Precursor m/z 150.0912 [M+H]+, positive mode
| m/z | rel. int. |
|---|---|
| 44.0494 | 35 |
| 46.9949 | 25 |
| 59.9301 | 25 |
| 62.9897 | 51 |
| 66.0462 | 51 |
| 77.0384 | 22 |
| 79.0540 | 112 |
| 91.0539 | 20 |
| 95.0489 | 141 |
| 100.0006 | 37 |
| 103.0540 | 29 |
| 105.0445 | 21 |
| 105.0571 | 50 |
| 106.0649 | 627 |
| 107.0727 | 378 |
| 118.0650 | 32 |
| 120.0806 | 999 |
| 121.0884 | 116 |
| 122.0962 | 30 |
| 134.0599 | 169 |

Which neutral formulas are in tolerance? C9H11NO (-0.9 ppm). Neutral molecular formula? C9H11NO. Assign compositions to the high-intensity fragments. 134.0599 C8H8NO+, 121.0884 C8H11N+, 120.0806 C8H10N+, 107.0727 C7H9N+, 106.0649 C7H8N+. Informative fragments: 77.0384 = phenyl. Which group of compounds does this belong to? Benzene and substituted derivatives / Benzoyl derivatives. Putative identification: 4-(DIMETHYLAMINO)BENZALDEHYDE. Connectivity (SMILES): CN(C)c1ccc(C=O)cc1. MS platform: Orbitrap ID-X. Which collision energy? NCE 60.
